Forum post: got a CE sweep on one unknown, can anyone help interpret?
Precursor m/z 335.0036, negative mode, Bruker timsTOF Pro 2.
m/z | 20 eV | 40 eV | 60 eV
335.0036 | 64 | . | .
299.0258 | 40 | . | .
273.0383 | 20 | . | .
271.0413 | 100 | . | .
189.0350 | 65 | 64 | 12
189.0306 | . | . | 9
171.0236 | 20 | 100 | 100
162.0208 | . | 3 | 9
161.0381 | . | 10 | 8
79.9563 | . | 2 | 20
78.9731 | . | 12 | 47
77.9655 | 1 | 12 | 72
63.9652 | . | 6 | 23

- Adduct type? [M-H]-
- Assigned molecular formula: C12H14Cl2N2O3S
- What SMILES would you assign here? NC(=O)C1(NS(=O)(=O)c2c(Cl)cccc2Cl)CCCC1
- Known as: 1-(2,6-dichlorobenzenesulfonamido)cyclopentane-1-carboxamide
